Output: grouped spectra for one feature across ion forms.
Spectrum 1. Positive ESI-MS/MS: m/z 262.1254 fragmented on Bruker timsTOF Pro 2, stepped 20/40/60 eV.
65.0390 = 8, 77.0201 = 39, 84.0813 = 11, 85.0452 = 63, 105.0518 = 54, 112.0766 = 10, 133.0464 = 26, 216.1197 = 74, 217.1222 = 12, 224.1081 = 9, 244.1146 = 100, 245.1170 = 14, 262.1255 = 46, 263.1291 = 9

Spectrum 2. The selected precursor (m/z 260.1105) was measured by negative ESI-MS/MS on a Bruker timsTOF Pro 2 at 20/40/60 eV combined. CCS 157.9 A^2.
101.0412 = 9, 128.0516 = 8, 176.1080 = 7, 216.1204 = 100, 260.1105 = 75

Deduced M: 261.1181 from 262.1254 as [M+H]+, 261.1178 from 260.1105 as [M-H]-.
Question: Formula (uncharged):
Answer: C12H17F2NO3
Question: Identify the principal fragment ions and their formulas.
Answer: from the [M+H]+ precursor, 244.1146 C12H16F2NO2+, 216.1197 C11H16F2NO+, 105.0518 C5H7F2+, 85.0452 C5H6F+, 77.0201 C3H3F2+
Question: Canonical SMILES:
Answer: O=C(O)C1CCCN(C(=O)C2(C(F)F)CCC2)C1
